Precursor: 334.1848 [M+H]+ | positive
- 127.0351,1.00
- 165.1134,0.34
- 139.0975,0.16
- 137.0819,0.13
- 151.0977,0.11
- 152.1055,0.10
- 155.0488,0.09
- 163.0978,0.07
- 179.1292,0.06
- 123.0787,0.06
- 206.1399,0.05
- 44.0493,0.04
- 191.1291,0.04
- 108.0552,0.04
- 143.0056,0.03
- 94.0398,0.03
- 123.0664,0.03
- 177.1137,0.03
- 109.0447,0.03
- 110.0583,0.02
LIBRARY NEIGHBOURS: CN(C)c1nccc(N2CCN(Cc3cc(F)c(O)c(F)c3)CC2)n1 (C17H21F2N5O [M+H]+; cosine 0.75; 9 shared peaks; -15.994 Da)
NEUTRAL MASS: 333.1765
FORMULA: C17H21F2N5
PRECURSOR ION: C17H22F2N5+
FRAGMENTS: 165.1134 C8H13N4+, 139.0975 C6H11N4+, 127.0351 C7H5F2+
SMILES: CCNc1nccc(N2CCN(Cc3ccc(F)cc3F)CC2)n1
INSTRUMENT: Orbitrap ID-X
COLLISION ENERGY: NCE 60
